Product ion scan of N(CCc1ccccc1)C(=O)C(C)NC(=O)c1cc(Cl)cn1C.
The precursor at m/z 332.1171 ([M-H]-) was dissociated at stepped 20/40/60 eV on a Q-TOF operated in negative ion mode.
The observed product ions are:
- strong [>30%]: 113.035 [C4H5N2O2-] 217.099 [C12H13N2O2-] 228.054 [C9H11ClN3O2-] 332.117 [C17H19ClN3O2-]
- medium [5-30%]: 114.010 [C5H5ClN-]
- weak [<5%]: 91.055 [C7H7-]
